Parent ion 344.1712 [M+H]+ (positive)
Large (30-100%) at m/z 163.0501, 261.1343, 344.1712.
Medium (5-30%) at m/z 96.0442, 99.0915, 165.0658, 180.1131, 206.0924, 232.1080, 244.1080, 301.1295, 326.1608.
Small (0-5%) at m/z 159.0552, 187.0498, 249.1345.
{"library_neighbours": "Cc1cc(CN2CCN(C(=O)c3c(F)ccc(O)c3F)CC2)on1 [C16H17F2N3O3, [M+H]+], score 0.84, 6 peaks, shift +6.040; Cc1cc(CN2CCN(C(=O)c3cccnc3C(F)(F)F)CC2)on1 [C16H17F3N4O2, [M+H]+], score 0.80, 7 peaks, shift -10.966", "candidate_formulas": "C17H21N5O3 (-1.5 ppm), C16H25NO7 (+2.4 ppm), C14H22FN5O4 (-4.8 ppm); 22 CHNOPSFCl formulas within 5 ppm", "formula": "C17H21N5O3", "fragments": "261.1343 C13H17N4O2+, 244.1080 C13H14N3O2+, 232.1080 C12H14N3O2+, 206.0924 C10H12N3O2+, 180.1131 C9H14N3O+, 165.0658 C8H9N2O2+, 163.0501 C8H7N2O2+, 99.0915 C5H11N2+", "smiles": "CNC(=O)c1ccc(C(=O)N2CCN(Cc3cc(C)no3)CC2)cn1", "instrument": "Orbitrap ID-X", "collision_energy": "NCE 20%"}
